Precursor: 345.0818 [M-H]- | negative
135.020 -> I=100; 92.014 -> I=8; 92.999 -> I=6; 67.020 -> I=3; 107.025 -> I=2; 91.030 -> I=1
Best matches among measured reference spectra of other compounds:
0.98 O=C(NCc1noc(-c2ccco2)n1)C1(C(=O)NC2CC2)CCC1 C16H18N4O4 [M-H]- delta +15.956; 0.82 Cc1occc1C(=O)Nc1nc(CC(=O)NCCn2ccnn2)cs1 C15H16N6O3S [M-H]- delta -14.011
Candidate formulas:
C13H13F3N4O4 (+0.5 ppm), C16H12F6N2 (-4.0 ppm), C12H19N4O4PS (+7.6 ppm); 102 CHNOPSFCl formulas within 10 ppm
Proposed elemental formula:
C13H13F3N4O4
Annotation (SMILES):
CC(C)(NC(=O)C(F)(F)F)C(=O)NCc1noc(-c2ccco2)n1
Proper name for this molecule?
N-{[5-(furan-2-yl)-1,2,4-oxadiazol-3-yl]methyl}-2-methyl-2-(2,2,2-trifluoroacetamido)propanamide
Instrument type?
Bruker timsTOF Pro 2
Collision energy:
40 eV
CCS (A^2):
178.5
